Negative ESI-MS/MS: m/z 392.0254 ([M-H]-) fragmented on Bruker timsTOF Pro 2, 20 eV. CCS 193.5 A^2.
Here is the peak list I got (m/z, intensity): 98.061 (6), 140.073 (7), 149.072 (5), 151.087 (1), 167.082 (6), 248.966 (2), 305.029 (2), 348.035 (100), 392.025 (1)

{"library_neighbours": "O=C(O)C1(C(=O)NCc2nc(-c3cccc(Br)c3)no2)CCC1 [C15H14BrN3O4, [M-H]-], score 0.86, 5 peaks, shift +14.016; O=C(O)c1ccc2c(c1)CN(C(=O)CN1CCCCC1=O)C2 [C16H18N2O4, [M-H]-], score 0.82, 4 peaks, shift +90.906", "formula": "C16H16BrN3O4", "fragments": "348.035 C15H15BrN3O2-, 140.073 C7H10NO2-, 98.061 C5H8NO-", "neutral_losses": "CO2 (carbon dioxide) to 348.035", "groups": "carboxylic acid; amide; benzene ring; aryl bromide", "smiles": "N(C(=O)C1(C(=O)O)CCC1)C(C)c1nc(-c2ccc(Br)cc2)no1"}
